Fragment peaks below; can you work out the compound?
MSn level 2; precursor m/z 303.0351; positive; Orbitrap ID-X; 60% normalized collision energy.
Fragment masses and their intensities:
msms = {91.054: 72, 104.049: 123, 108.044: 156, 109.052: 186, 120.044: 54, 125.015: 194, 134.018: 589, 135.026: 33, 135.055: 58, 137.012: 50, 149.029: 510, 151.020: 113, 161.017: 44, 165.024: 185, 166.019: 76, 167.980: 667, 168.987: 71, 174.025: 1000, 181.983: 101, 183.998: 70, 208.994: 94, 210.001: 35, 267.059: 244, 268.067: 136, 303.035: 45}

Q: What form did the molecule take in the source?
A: [M+H]+
Q: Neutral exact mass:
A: 302.0281
Q: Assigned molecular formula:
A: C15H11ClN2OS
Q: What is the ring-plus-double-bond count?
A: 11
Q: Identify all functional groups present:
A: phenol, aniline nitrogen, benzene ring, thiazole, aryl chloride
Q: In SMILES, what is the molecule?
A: Oc1ccc(Nc2nc(-c3ccc(Cl)cc3)cs2)cc1
Q: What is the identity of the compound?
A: SKI II
